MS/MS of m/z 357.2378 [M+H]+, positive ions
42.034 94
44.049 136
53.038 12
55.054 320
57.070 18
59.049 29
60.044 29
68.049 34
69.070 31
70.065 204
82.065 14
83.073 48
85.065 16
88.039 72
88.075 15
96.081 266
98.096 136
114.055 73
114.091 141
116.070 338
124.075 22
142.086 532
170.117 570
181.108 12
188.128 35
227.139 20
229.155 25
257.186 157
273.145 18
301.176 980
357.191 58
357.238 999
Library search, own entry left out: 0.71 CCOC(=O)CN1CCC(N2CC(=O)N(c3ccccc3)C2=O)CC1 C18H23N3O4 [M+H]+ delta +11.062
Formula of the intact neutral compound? C18H32N2O5
Structural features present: ester, tertiary amine, carbamate, piperidine
Structure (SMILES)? CCOC(=O)CN1CCC(OC2CC(NC(=O)OC(C)(C)C)C2)CC1
Instrument: Orbitrap ID-X, MSn scans merged into one pseudo-MS2
Which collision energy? merged NCE 20/30/40/60
